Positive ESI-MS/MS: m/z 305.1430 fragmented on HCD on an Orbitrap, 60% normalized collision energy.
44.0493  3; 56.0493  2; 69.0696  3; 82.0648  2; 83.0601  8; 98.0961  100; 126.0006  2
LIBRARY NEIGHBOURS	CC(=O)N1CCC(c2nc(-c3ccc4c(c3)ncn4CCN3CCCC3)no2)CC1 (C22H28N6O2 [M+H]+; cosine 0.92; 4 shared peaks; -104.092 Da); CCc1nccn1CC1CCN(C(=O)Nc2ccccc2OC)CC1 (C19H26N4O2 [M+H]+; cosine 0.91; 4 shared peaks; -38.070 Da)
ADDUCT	[M+H]+
NEUTRAL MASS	304.1358
FORMULA	C15H20N4OS
SMILES	Cc1nccn1CC1CCN(C(=O)Nc2cccs2)CC1
